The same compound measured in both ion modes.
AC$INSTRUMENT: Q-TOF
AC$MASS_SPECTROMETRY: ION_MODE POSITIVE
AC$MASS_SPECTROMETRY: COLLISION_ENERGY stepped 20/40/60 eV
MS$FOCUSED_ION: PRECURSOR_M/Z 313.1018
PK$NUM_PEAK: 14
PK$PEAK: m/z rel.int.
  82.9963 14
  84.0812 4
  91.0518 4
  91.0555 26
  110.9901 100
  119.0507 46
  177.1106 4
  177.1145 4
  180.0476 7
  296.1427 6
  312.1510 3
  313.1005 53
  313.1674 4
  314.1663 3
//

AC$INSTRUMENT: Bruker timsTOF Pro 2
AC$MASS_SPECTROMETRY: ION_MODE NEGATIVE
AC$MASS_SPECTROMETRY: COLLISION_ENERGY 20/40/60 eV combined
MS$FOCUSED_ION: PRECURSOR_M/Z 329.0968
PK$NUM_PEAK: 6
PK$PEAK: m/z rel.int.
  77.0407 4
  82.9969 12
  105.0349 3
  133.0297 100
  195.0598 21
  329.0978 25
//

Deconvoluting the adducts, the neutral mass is 330.1051 from 313.1018 as [M+H-H2O]+; 330.1041 from 329.0968 as [M-H]-.
FORMULA	C17H18N2O3S
FRAGMENTS	from the [M-H]- precursor, 195.0598 C9H11N2OS-, 133.0297 C8H5O2-, 82.9969 C4H3S-, 77.0407 C6H5-
NAME	2-(2-hydroxyphenyl)-1-[4-(thiophene-3-carbonyl)piperazin-1-yl]ethan-1-one
SMILES	O=C(Cc1ccccc1O)N1CCN(C(=O)c2ccsc2)CC1
